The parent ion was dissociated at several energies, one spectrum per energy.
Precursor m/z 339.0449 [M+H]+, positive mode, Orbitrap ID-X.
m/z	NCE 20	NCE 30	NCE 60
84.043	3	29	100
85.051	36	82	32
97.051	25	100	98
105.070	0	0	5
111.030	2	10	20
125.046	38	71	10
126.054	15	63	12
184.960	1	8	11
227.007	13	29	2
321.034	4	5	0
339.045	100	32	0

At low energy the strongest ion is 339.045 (C13H16BrN4O2+), but at high energy 84.043 (C2H4N4+) outgrows it.
Q: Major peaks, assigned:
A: 227.007 C10H12BrO+; 184.960 C7H6BrO+; 126.054 C4H6N4O+; 125.046 C4H5N4O+; 111.030 C3H3N4O+; 97.051 C3H5N4+; 85.051 C2H5N4+; 84.043 C2H4N4+
Q: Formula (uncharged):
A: C13H15BrN4O2
Q: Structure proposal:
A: CC(C)c1ccc(OCC(=O)Nc2ncn[nH]2)c(Br)c1
